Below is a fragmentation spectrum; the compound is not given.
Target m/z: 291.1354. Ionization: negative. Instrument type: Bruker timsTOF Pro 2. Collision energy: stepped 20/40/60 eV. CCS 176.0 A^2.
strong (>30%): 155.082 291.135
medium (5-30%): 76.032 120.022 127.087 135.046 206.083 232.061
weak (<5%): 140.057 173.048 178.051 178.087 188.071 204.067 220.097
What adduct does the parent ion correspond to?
[M-H]-
What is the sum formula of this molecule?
C15H20N2O4
What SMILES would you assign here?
CCCNC(=O)C(C)NC(=O)c1ccc(C(=O)OC)cc1
